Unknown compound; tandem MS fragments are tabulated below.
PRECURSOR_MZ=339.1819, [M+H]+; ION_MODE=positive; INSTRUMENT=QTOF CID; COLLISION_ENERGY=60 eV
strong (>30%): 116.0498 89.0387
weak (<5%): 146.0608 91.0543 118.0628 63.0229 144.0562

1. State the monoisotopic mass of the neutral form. 338.1743
2. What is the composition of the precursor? C19H23N4O2+
3. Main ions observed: 146.0608 C9H8NO+, 116.0498 C8H6N+, 91.0543 C7H7+, 89.0387 C7H5+
4. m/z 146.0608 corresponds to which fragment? C9H8NO+
5. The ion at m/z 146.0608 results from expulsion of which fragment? C10H15N3O
6. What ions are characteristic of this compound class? 91.0543 = benzyl/tropylium
7. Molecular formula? C19H22N4O2
8. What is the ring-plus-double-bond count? 11
9. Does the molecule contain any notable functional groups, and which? lactam, methoxy, nitrile, benzene ring, pyrazole
10. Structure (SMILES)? COc1cc(C#N)ccc1Cn1nc(C)c(C2CCCC(=O)N2)c1C
